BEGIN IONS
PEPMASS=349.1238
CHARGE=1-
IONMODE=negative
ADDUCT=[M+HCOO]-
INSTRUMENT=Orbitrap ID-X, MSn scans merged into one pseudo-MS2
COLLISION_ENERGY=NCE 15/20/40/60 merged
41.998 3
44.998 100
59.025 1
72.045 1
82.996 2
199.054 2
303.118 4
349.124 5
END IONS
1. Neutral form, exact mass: 304.1245
2. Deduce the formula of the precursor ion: C17H21N2O4S-
3. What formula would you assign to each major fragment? 303.118 C16H19N2O2S-; 41.998 CNO-
4. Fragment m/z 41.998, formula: CNO-
5. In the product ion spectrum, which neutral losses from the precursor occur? CH2O2 (formic acid from the adduct) to 303.118
6. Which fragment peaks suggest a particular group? 41.998 = cyanate
7. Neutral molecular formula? C16H20N2O2S
8. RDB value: 8
9. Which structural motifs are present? alcohol, urea, benzene ring, thiophene
10. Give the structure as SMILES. O=C(NCCc1ccccc1)NCCC(O)c1ccsc1
